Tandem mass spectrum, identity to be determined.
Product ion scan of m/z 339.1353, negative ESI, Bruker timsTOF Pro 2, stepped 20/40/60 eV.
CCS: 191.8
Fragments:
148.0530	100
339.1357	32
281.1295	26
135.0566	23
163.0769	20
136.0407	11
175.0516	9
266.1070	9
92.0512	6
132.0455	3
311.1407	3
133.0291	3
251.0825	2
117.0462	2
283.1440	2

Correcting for [M-H]-, the parent compound comes out at 339.1353 + 1.0073 = 340.1426 Da.
10 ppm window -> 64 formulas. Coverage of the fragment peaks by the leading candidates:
C19H20N2O4 +0.8 ppm, 100%
C14H21ClN6O2 +3.3 ppm, 100%
C13H21N6O3P +3.8 ppm, 100%
Equal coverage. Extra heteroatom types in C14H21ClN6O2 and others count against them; C19H20N2O4 stands (+0.8 ppm, RDBE 11).
MS2 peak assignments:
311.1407 C18H19N2O3-, loss of carbon monoxide (CO)
281.1295 C17H17N2O2-, loss of C2H2O2
266.1070 C16H14N2O2-, loss of C3H5O2
175.0516 C9H7N2O2-, loss of C10H12O2
163.0769 C10H11O2-, loss of C9H8N2O2
148.0530 C9H8O2-, loss of C10H11N2O2
135.0566 C7H7N2O-, loss of C12H12O3
132.0455 C8H6NO-, loss of C11H13NO3
92.0512 C6H6N-, loss of C13H13NO4
Solution: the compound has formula C19H20N2O4 and SMILES C=CCc1cc(OC)ccc1OCC(=O)Nc1ccc(C(N)=O)cc1.
